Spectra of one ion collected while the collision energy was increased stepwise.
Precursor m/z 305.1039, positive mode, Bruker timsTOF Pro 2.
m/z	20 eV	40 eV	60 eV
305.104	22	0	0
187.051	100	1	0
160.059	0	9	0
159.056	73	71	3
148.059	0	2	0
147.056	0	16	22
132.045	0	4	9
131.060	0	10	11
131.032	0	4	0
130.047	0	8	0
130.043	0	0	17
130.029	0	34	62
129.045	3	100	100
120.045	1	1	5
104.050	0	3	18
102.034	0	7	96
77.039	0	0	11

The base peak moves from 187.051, C10H7N2O2+, at the lowest energy to 129.045, C8H5N2+, at the highest.
Which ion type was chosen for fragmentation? [M+H]+. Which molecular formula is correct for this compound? C17H12N4O2. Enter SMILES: N#Cc1ccccc1NC(=O)Cn1cnc2ccccc2c1=O.
